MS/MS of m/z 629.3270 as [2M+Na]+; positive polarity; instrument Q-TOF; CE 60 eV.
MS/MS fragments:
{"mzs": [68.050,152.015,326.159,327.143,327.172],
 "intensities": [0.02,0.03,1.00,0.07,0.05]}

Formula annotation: C15H21N5O2. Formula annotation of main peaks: 326.159 C15H21N5NaO2+. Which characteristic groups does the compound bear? amide; pyrazole. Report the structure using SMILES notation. Cc1cc(NC(=O)C2CCCOC2c2cnn(C)c2)nn1C.
